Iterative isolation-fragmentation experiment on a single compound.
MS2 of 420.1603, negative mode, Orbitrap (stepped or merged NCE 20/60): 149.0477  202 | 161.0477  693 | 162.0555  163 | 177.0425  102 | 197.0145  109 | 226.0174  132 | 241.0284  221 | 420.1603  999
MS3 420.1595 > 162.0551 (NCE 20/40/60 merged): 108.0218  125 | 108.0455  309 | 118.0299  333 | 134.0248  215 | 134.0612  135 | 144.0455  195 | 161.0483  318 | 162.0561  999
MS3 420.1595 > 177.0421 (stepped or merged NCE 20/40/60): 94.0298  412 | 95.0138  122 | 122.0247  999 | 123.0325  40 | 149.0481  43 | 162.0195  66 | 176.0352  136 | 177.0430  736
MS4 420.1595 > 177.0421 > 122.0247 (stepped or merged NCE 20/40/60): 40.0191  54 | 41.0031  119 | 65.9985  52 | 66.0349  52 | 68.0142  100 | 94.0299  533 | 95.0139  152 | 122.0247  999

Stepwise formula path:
C20H26N3O5S- -(C11H18N2O3S)-> C9H8NO2-
Adduct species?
[M-H]-
What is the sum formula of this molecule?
C20H27N3O5S
Proposed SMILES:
CC1Oc2ccc(S(=O)(=O)N3CCC(C(=O)NC4CCCC4)CC3)cc2NC1=O
